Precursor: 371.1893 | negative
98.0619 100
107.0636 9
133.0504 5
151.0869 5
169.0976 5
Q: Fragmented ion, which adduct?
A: [M-H]-
Q: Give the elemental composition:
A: C20H25FN4O2
Q: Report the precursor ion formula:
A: C20H24FN4O2-
Q: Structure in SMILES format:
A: Cc1c(C(C)NC(=O)CCNC(=O)C2CC2C)cnn1-c1ccc(F)cc1
Q: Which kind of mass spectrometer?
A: Bruker timsTOF Pro 2
Q: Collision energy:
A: 60 eV
Q: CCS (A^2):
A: 190.7
